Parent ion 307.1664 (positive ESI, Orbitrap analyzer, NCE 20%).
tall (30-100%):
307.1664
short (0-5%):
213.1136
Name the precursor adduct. [M+H]+
Formulas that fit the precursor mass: C9H19F5N6 (0.0 ppm), C13H23FN2O5 (+0.1 ppm), C17H18N6 (-0.6 ppm), C15H27ClO4 (-2.2 ppm), C14H19FN6O (-4.3 ppm); 12 CHNOPSFCl formulas within 5 ppm
Give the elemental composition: C17H18N6
Q: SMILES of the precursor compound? c1ccc(N2CC3CCN(c4ccc5nccn5n4)C3C2)nc1
Which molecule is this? 2-(1-{imidazo[1,2-b]pyridazin-6-yl}-octahydropyrrolo[3,4-b]pyrrol-5-yl)pyridine
